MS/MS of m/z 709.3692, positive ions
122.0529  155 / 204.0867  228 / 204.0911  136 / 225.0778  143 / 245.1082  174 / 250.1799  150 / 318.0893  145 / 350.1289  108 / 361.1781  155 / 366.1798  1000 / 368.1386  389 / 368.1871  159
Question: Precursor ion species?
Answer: [2M+Na]+
Question: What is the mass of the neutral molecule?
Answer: 343.1896
Question: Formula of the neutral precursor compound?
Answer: C19H25N3O3
Question: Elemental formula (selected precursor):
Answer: C38H50N6NaO6+
Question: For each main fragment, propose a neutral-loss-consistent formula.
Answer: 366.1798 C19H25N3NaO3+
Question: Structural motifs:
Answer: amide, piperazine, furan
Question: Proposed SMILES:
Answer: Cc1cc(C(=O)N2CCN(C(=O)c3cccn3C(C)C)CC2)c(C)o1
Question: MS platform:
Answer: Bruker timsTOF Pro 2
Question: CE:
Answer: 60 eV
Question: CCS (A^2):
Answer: 258.4
